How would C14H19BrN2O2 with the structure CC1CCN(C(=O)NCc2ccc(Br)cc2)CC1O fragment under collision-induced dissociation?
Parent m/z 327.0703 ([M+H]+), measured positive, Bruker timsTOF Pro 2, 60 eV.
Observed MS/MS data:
strong (>30%): 89.039 [C7H5+] 90.046 [C7H6+] 98.096 [C6H12N+] 168.965 [C7H6Br+]
medium (5-30%): 81.070 [C6H9+]
weak (<5%): 68.050 [C4H6N+] 69.070 [C5H9+] 70.065 [C4H8N+] 79.053 [C6H7+] 96.043 [C5H6NO+]
CCS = 168.9
